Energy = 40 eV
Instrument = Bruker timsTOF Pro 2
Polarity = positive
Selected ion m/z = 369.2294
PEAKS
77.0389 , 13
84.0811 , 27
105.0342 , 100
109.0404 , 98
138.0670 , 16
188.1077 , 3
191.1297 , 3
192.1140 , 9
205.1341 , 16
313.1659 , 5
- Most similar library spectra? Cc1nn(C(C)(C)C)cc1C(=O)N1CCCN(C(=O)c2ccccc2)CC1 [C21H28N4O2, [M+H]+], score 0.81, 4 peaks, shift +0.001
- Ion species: [M+H]+
- Neutral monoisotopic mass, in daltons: 368.2212
- Formula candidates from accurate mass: C12H30FN8O2P (+2.1 ppm), C21H28N4O2 (+2.4 ppm), C16H34FN2O4P (-5.2 ppm), C15H33FN4O3S (-9.8 ppm); 40 CHNOPSFCl formulas within 10 ppm
- Which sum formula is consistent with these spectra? C21H28N4O2
- Can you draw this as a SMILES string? CC(C)(C)n1nc(C(=O)N2CCC(NC(=O)c3ccccc3)CC2)cc1C
